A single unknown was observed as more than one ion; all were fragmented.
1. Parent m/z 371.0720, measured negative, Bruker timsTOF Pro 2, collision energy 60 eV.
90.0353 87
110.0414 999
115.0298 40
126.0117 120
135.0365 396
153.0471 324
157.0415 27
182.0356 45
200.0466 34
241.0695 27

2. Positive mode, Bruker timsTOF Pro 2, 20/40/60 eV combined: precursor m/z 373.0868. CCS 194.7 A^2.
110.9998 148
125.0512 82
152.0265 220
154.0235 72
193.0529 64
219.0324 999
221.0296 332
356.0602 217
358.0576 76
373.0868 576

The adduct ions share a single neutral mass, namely 372.0793 from 371.0720 as [M-H]-, 372.0795 from 373.0868 as [M+H]+.
formula: C18H14ClFN4O2
fragments: from the [M-H]- precursor, 182.0356 C10H4N3O-, 153.0471 C7H6FN2O-, 135.0365 C7H4FN2-, 110.0414 C6H5FN-, 90.0353 C6H4N-
smiles: Cc1c(C(=O)Nc2ccc(C(N)=O)cc2F)cnn1-c1cccc(Cl)c1
